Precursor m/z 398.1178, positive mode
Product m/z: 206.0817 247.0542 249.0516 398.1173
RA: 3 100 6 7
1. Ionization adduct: [M+H]+
2. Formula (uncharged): C20H19N3O4S
3. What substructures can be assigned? amide, thioether, benzene ring, pyrimidine
4. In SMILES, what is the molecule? S(c1nc2ccccc2c(=O)n1C)C(C)C(=O)Nc1ccc2c(c1)OCCO2
5. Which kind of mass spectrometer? Bruker timsTOF Pro 2
6. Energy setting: 20 eV
7. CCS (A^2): 194.6
